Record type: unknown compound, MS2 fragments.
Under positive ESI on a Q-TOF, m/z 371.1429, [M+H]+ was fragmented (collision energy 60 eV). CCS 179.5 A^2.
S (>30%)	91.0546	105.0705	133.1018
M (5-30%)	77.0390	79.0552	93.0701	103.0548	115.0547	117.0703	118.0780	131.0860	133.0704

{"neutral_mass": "370.1351", "precursor_ion": "C20H23N2O3S+", "formula": "C20H22N2O3S", "smiles": "Cc1ccc(-c2noc(CS(=O)(=O)Cc3ccc(C(C)C)cc3)n2)cc1", "name": "3-(4-methylphenyl)-5-({[4-(propan-2-yl)phenyl]methanesulfonyl}methyl)-1,2,4-oxadiazole"}
